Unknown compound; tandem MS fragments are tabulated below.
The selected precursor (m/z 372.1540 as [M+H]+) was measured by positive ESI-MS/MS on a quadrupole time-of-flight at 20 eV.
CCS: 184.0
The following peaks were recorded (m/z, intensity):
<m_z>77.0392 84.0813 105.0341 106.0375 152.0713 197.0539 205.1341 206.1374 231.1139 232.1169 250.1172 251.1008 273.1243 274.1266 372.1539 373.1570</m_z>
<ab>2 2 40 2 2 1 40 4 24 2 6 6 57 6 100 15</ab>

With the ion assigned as [M+H]+, the free molecule has mass 372.1540 - 1.0073 = 371.1467.
Mass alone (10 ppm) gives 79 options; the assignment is C17H20F3N3O3, error +2.8 ppm, RDBE 8.
My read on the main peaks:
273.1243 C15H17N2O3+, loss of C2H4F3N
251.1008 C10H14F3N2O2+, loss of C7H7NO
250.1172 C10H15F3N3O+, loss of C7H6O2
205.1341 C12H17N2O+, loss of C5H4F3NO2
105.0341 C7H5O+, loss of C10H16F3N3O2; benzoyl
Substructures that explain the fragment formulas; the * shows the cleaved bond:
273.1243 *C(=O)CC(=O)N1CCC(NC(=O)c2ccccc2)CC1
251.1008 *C1CCN(C(=O)CC(=O)NCC(F)(F)F)CC1
205.1341 *N1CCC(NC(=O)c2ccccc2)CC1
105.0341 *C(=O)c1ccccc1
The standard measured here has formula C17H20F3N3O3 and structure O=C(CC(=O)N1CCC(NC(=O)c2ccccc2)CC1)NCC(F)(F)F.
